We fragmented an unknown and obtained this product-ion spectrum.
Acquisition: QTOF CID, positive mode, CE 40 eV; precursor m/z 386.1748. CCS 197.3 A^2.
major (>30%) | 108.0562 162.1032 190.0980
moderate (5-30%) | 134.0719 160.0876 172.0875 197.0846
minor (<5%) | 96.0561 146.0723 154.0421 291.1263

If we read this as [M+H]+, the neutral should be 386.1748 - 1.0073 = 385.1675 Da.
Taking C20H24ClN5O from the 82 candidates at 10 ppm (+1.5 ppm error, RDBE 11).
Working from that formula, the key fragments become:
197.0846 C10H14ClN2+, loss of C10H11N3O
190.0980 C10H12N3O+, loss of C10H13ClN2
172.0875 C10H10N3+, loss of C10H15ClN2O
162.1032 C9H12N3+, loss of C11H13ClN2O
160.0876 C9H10N3+, loss of C11H15ClN2O
154.0421 C8H9ClN+, loss of C12H16N4O
134.0719 C7H8N3+, loss of C13H17ClN2O
108.0562 C5H6N3+, loss of C15H19ClN2O
Here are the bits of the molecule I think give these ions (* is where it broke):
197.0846 *N1CCN(c2ccc(Cl)cc2)CC1
190.0980 *C(=O)C1CCN(c2cnccn2)CC1
162.1032 *C1CCN(c2cnccn2)CC1
160.0876 *C1CCN(c2cnccn2)CC1
Answer: C20H24ClN5O, O=C(C1CCN(c2cnccn2)CC1)N1CCN(c2ccc(Cl)cc2)CC1
